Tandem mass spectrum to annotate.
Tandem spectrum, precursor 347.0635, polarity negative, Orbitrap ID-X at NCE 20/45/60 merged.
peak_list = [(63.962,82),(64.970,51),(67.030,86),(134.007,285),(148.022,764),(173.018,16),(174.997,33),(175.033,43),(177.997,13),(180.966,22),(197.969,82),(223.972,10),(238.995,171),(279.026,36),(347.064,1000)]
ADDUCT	[M-H]-
NEUTRAL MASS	348.0715
PRECURSOR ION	C15H15N4O2S2-
FRAGMENTS	279.026 C12H11N2O2S2-, 238.995 C9H7N2O2S2-, 197.969 C7H4NO2S2-, 134.007 C7H4NS-, 67.030 C3H3N2-, 64.970 HO2S-, 63.962 O2S-
FORMULA	C15H16N4O2S2
RDBE	10
SMILES	n1cccn1CC1CC(NS(=O)(=O)c2cnc3ccsc3c2)C1
